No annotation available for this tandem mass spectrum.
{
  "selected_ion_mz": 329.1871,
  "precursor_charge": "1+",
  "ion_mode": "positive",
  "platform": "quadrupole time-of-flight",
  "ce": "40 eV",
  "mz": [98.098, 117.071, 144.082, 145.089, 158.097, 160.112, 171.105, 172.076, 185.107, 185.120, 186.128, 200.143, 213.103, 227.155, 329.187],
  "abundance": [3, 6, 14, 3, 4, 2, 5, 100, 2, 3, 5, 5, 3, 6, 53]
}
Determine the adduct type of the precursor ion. [M+H]+. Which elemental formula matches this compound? C19H24N2O3. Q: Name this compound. rac-2-[(4aR,7aS)-2,2-dimethyl-hexahydro-2H-furo[3,4-b][1,4]oxazine-4-carbonyl]-4-ethyl-1H-indole. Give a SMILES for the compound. C12COCC1OC(C)(C)CN2C(=O)c1cc2c(CC)cccc2[nH]1.
